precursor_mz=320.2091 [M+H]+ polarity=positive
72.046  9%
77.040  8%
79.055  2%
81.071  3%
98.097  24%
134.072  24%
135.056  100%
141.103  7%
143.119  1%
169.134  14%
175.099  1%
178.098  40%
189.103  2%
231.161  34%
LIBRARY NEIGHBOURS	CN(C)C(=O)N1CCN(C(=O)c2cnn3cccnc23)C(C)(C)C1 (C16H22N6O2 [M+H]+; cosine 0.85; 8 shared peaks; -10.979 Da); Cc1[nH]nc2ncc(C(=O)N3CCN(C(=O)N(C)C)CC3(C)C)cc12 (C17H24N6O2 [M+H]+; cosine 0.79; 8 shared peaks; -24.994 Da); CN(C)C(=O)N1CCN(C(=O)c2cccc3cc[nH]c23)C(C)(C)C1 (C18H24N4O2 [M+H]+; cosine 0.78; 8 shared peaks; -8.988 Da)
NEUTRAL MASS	319.2008
FORMULA	C16H25N5O2
PRECURSOR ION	C16H26N5O2+
FRAGMENTS	231.161 C13H19N4+; 178.098 C9H12N3O+; 135.056 C7H7N2O+
GROUPS	amide; urea; piperazine; pyrazole
SMILES	CN(C)C(=O)N1CCN(C(=O)c2cc(C3CC3)[nH]n2)C(C)(C)C1
INSTRUMENT	Bruker timsTOF Pro 2
COLLISION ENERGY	40 eV
